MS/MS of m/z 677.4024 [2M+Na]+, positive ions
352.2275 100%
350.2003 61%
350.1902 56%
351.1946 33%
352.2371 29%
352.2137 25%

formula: C18H25N5O
instrument: Bruker timsTOF Pro 2
collision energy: 60 eV
ccs: 253.3
